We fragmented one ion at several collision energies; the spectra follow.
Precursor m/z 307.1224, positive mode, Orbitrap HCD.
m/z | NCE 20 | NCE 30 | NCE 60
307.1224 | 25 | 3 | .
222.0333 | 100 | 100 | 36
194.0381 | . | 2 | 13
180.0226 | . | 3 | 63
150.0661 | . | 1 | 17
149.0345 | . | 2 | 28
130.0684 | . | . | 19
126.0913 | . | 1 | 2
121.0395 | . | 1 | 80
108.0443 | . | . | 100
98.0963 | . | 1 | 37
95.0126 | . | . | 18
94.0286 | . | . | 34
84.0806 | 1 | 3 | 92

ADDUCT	[M+H]+
FRAGMENTS	222.0333 C9H8N3O2S+; 194.0381 C8H8N3OS+; 180.0226 C7H6N3OS+; 150.0661 C7H8N3O+; 130.0684 C6H12NS+; 98.0963 C6H12N+; 84.0806 C5H10N+
FORMULA	C14H18N4O2S
SMILES	Cn1c(SCC(=O)N2CCCCC2)nnc1-c1ccco1
